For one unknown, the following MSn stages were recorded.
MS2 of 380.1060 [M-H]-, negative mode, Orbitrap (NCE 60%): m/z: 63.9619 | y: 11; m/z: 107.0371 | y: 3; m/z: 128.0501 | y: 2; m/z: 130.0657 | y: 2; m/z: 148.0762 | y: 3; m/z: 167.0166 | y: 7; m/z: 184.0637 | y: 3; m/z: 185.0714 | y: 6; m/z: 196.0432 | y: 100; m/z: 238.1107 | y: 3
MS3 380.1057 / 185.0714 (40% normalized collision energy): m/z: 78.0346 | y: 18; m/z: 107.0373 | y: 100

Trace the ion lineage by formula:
C20H18N3O3S-, minus C9H9NO2S gives C11H9N2O-
formula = C20H19N3O3S
smiles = O=S(=O)(Nc1ccc(Oc2cccnc2)cc1)c1ccc2c(c1)CNCC2
